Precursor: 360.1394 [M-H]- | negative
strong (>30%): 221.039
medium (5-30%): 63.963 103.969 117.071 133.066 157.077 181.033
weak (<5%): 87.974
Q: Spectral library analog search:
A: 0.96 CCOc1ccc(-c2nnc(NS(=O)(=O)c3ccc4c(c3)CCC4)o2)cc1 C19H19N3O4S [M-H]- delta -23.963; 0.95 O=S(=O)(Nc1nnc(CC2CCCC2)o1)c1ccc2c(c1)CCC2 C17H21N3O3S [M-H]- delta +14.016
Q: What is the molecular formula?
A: C18H23N3O3S
Q: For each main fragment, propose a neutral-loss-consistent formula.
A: 181.033 C9H9O2S-; 117.071 C9H9-; 63.963 O2S-
Q: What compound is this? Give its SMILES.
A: O=S(=O)(Nc1nnc(CC2CCCCC2)o1)c1ccc2c(c1)CCC2
Q: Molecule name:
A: N-[5-(cyclohexylmethyl)-1,3,4-oxadiazol-2-yl]-2,3-dihydro-1H-indene-5-sulfonamide
Q: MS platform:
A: Bruker timsTOF Pro 2
Q: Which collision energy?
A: 60 eV
Q: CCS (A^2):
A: 190.9
